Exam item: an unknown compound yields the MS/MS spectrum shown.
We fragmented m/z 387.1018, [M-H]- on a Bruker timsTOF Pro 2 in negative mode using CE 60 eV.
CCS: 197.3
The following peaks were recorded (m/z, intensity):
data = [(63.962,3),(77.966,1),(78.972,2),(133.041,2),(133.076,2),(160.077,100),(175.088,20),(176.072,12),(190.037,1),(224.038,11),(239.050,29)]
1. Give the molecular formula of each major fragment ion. 224.038 C10H10NO3S-; 160.077 C10H10NO-
2. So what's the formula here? C19H20N2O5S
3. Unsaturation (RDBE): 11
4. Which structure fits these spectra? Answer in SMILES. O=C(O)C(Cc1ccccc1)NS(=O)(=O)c1ccc(N2CCCC2=O)cc1
5. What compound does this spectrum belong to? (2R)-2-[4-(2-oxopyrrolidin-1-yl)benzenesulfonamido]-3-phenylpropanoic acid
